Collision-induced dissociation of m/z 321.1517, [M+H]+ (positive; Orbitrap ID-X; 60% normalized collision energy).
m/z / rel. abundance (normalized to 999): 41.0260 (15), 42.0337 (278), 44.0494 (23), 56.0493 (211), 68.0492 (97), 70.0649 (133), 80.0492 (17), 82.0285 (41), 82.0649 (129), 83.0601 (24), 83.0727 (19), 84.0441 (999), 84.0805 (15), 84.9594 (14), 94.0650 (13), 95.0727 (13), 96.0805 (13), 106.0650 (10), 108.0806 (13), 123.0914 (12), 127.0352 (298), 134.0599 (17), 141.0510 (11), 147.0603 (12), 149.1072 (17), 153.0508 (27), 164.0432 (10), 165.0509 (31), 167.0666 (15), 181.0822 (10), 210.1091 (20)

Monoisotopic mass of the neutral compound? 320.1449. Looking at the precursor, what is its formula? C16H19F2N4O+. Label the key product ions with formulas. 127.0352 C7H5F2+, 84.0441 C4H6NO+, 82.0649 C5H8N+, 82.0285 C4H4NO+, 70.0649 C4H8N+, 68.0492 C4H6N+, 56.0493 C3H6N+, 42.0337 C2H4N+. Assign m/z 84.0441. C4H6NO+. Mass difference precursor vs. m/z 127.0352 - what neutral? C9H14N4O. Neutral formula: C16H18F2N4O. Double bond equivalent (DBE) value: 9. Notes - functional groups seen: amide, benzene ring, piperidine, aryl fluoride. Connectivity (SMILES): Cn1cc(C(=O)N2CCC(Cc3ccc(F)c(F)c3)CC2)nn1.
